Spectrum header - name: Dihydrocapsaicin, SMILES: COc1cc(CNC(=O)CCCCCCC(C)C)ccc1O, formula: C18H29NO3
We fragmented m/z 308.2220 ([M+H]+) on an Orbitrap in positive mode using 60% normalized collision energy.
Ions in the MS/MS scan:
81.070|2 C6H9+; 94.041|8 C6H6O+; 122.036|24 C7H6O2+; 137.060|100 C8H9O2+
